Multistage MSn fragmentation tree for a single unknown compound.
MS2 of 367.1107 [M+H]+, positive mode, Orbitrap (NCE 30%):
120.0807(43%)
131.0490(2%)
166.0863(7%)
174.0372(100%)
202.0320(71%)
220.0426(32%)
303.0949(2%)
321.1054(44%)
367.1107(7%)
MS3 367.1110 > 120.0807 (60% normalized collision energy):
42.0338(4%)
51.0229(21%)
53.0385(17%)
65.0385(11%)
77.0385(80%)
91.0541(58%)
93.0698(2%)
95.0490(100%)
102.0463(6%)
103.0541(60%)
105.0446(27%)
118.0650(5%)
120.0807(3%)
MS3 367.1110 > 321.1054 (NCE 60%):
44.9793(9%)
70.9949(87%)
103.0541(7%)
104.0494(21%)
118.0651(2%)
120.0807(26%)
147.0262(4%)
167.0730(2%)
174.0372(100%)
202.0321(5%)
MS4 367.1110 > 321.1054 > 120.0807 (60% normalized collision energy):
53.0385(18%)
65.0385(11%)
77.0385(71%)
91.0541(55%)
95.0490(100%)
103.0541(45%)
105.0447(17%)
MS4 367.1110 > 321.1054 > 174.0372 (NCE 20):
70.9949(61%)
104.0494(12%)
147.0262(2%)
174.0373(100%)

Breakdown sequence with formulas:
C20H19N2O3S+ -(C12H9NO3S)-> C8H10N+
C20H19N2O3S+ -(CH2O2)-> C19H17N2OS+ -(C11H7NOS)-> C8H10N+
C20H19N2O3S+ -(CH2O2)-> C19H17N2OS+ -(C9H9NO)-> C10H8NS+
1. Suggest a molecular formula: C20H18N2O3S
2. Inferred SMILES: O=C(Cc1csc(-c2ccccc2)n1)NC(Cc1ccccc1)C(=O)O
